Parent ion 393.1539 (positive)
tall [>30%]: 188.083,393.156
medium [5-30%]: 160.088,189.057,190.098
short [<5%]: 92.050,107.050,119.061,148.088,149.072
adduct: [M+H]+
formula: C19H19F3N4O2
name: 1,3,6-trimethyl-N-{[4-(2,2,2-trifluoroethoxy)phenyl]methyl}-1H-pyrazolo[3,4-b]pyridine-5-carboxamide
smiles: Cc1nc2c(cc1C(=O)NCc1ccc(OCC(F)(F)F)cc1)c(C)nn2C
instrument: Bruker timsTOF Pro 2
collision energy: 20/40/60 eV combined
ccs: 197.4
